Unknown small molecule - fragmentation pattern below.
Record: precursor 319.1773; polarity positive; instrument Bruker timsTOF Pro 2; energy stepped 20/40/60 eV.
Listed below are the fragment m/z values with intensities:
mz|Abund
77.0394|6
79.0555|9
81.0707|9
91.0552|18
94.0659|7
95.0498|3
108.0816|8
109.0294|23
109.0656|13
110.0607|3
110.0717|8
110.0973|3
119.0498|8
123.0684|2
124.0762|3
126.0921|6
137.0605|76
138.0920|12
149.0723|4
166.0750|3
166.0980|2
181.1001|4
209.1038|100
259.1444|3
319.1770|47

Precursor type [M+H]+; M(neutral) = 319.1773 - 1.0073 = 318.1700 Da.
With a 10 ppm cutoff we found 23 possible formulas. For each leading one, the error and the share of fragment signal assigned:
C14H27N2O4P -2.6 ppm, 97%
C16H22N4O3 +2.6 ppm, 100%
C11H23ClN8O +5.3 ppm, 97%
C10H23N8O2P +5.9 ppm, 100%
C9H19FN10O2 +7.5 ppm, 100%
Parsimony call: C16H22N4O3 (+2.6 ppm, RDBE 8) beats C10H23N8O2P, which covers the fragments equally but needs more heteroatom kinds.
Taking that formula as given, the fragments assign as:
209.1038 C9H13N4O2+, loss of C7H10O
138.0920 C8H12NO+, loss of C8H11N3O2
137.0605 C8H9O2+, loss of C8H14N4O
110.0717 C5H8N3+, loss of C11H15NO3
109.0656 C7H9O+, loss of C9H14N4O2
109.0294 C6H5O2+, loss of C10H18N4O
91.0552 C7H7+, loss of C9H16N4O3
81.0707 C6H9+, loss of C10H14N4O3
79.0555 C6H7+, loss of C10H16N4O3
Matched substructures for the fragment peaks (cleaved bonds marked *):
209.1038 *C(=O)N1CC(OC)C(c2cn(C)nn2)C1
137.0605 *C(=O)c1occc1C(C)C
110.0717 *CC(*)c1cn(C)nn1
109.0656 *c1occc1C(C)C
Match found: C16H22N4O3 / COC1CN(C(=O)c2occc2C(C)C)CC1c1cn(C)nn1
Positional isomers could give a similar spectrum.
